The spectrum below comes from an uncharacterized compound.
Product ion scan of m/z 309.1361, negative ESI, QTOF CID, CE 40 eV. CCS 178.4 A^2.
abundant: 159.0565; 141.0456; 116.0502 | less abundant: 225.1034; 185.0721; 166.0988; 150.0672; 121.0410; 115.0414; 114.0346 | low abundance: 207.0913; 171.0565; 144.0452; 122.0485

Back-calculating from [M-H]-, 309.1361 + 1.0073 yields a neutral mass of 310.1434 Da.
Mass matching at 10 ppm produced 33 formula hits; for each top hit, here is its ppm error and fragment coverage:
C17H18N4O2 +1.3 ppm, 97%
C14H19FN4O3 -2.4 ppm, 93%
C10H15FN10O +6.3 ppm, 97%
Fragment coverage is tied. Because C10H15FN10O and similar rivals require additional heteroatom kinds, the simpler C17H18N4O2 is chosen (+1.3 ppm; RDBE 11).
Main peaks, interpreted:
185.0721 C11H9N2O-, loss of C6H8N2O
166.0988 C8H12N3O-, loss of C9H5NO
159.0565 C9H7N2O-, loss of C8H10N2O
141.0456 C9H5N2-, loss of C8H12N2O2
116.0502 C8H6N-, loss of C9H11N3O2
Spectrum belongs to 7-[4-(3-methyl-1,2,4-oxadiazol-5-yl)piperidine-1-carbonyl]-1H-indole (C17H18N4O2); structure given as Cc1noc(C2CCN(C(=O)c3cccc4cc[nH]c34)CC2)n1.
